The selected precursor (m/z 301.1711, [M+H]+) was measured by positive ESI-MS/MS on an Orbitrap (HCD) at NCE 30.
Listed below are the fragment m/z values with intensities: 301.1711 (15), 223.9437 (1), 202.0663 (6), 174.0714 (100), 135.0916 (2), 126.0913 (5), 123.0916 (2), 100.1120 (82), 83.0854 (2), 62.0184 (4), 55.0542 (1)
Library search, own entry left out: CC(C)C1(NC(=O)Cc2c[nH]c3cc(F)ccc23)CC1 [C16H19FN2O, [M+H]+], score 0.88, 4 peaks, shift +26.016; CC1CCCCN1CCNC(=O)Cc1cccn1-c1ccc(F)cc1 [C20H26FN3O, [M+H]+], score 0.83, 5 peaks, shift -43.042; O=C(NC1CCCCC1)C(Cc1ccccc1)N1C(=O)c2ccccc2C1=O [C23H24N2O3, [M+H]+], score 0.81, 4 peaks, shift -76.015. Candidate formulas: C18H21FN2O (+0.1 ppm), C8H19F3N8O (+1.4 ppm), C9H24N4O7 (-2.3 ppm), C15H22F2N2O2 (-3.7 ppm), C13H21F5N2 (+4.4 ppm); 9 CHNOPSFCl formulas within 5 ppm. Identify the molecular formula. C18H21FN2O. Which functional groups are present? amide; benzene ring; piperidine; aryl fluoride. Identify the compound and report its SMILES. CC1CCCN(C(=O)Cc2cccn2-c2ccc(F)cc2)C1. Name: 2-[1-(4-FLUOROPHENYL)-1H-PYRROL-2-YL]-1-(3-METHYLPIPERIDIN-1-YL)ETHAN-1-ONE.
